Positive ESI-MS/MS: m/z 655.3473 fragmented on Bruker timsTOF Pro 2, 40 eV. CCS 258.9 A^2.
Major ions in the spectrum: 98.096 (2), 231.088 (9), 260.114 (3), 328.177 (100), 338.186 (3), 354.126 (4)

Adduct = [2M+H]+
Formula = C17H21N5O2
Smiles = Cc1n[nH]c2ncc(NC(=O)C3CC(=O)N(C4CCCC4)C3)cc12
